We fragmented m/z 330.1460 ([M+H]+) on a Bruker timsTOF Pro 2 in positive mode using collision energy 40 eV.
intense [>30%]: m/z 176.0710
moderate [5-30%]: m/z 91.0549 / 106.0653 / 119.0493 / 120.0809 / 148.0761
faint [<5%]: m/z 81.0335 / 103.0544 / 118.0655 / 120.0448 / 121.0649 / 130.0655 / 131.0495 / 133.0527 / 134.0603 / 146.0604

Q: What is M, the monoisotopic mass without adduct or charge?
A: 329.1376
Q: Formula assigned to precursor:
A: C17H20N3O4+
Q: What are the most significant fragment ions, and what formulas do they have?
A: 176.0710 C10H10NO2+; 148.0761 C9H10NO+; 131.0495 C9H7O+; 120.0809 C8H10N+; 119.0493 C8H7O+; 106.0653 C7H8N+; 91.0549 C7H7+; 81.0335 C5H5O+
Q: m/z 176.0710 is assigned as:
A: C10H10NO2+
Q: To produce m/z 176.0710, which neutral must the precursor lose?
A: C7H10N2O2
Q: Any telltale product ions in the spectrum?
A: 91.0549 = benzyl/tropylium
Q: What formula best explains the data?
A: C17H19N3O4
Q: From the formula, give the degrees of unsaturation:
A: 10
Q: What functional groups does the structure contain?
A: lactam, urea, benzene ring, furan
Q: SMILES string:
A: CC(NC(=O)N(C)Cc1ccco1)c1ccc2c(c1)NC(=O)CO2
Q: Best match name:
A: 3-[(furan-2-yl)methyl]-3-methyl-1-[1-(3-oxo-3,4-dihydro-2H-1,4-benzoxazin-6-yl)ethyl]urea
